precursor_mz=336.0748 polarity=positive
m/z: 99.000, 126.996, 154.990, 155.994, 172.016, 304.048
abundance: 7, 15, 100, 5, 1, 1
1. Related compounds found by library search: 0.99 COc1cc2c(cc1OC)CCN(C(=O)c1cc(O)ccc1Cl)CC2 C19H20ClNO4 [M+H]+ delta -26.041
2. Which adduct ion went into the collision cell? [M+H]+
3. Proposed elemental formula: C15H14ClN3O4
4. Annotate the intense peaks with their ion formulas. 154.990 C7H4ClO2+, 126.996 C6H4ClO+, 99.000 C5H4Cl+
5. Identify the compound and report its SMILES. COC(=O)c1n[nH]c2c1CN(C(=O)c1cc(O)ccc1Cl)CC2
6. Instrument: Bruker timsTOF Pro 2
7. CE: 40 eV
8. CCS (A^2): 174.7
